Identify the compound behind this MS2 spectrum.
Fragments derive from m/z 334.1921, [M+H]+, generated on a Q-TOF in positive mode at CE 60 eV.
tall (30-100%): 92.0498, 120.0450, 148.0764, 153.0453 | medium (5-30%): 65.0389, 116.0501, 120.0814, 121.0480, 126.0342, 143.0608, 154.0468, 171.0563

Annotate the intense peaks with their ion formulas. 153.0453 C10H5N2+; 148.0764 C9H10NO+; 120.0450 C7H6NO+; 116.0501 C8H6N+; 92.0498 C6H6N+
Q: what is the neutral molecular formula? C21H23N3O
Top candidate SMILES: CCN(c1ccc(C(=O)N2CCc3ccc(C#N)cc32)cc1)C(C)C
